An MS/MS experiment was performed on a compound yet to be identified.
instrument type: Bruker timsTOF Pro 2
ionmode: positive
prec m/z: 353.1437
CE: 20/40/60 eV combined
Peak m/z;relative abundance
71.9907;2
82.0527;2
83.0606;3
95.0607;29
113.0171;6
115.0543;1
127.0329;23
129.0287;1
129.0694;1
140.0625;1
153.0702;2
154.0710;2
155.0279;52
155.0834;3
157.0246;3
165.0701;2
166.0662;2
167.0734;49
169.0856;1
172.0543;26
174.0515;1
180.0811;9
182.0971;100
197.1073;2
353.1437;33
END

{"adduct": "[M+H]+", "formula": "C19H20N4OS", "groups": "amide, thioether, benzene ring, pyridine, imidazole", "smiles": "CC(NC(=O)CSc1nccn1C)c1ccc(-c2ccncc2)cc1"}
